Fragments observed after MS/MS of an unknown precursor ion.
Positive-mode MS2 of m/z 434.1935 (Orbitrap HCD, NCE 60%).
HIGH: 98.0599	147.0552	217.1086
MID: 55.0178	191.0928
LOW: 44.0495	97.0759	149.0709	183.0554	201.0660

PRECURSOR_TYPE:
[M+H]+
Mass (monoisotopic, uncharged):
433.1862
What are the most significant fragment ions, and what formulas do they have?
217.1086 C11H13N4O+; 147.0552 C8H7N2O+; 98.0599 C5H8NO+
Annotate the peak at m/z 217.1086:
C11H13N4O+
Fragment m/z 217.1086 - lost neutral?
C11H11N3O2
Elemental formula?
C22H23N7O3
RDBE:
15
Tentative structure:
Cc1cc(C)n(-c2ccc(=O)n(CCNC(=O)CCn3cnc4ccccc4c3=O)n2)n1
